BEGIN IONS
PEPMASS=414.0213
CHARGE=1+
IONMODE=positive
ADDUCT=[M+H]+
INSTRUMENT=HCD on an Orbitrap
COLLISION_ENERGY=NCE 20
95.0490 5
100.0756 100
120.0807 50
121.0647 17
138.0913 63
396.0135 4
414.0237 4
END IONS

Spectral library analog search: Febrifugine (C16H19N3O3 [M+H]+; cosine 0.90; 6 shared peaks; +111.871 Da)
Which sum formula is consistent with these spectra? C16H17BrClN3O3
What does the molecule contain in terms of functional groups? ketone; alcohol; secondary amine; benzene ring; piperidine; pyrimidine; aryl chloride
What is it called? Halofuginone
Assigned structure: O=C(CC1NCCCC1O)Cn1cnc2cc(Br)c(Cl)cc2c1=O
